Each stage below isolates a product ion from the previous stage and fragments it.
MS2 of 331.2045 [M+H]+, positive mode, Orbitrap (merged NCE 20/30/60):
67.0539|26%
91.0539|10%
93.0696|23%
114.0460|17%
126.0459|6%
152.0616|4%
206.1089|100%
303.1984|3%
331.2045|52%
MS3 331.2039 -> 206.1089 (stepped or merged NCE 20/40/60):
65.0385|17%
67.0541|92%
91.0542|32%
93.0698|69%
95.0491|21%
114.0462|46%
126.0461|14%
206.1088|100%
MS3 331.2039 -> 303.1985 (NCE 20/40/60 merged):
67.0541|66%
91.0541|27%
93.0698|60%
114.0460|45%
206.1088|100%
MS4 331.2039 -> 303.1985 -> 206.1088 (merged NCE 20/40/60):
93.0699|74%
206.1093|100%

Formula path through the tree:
C17H24FN6+ -(C6H11N3)-> C11H13FN3+
C17H24FN6+ -(N2)-> C17H24FN4+ -(C6H11N)-> C11H13FN3+
- Elemental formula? C17H23FN6
- Tentative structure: CC(C)(C)c1cn(C2CC3CCC(C2)N3c2ncncc2F)nn1
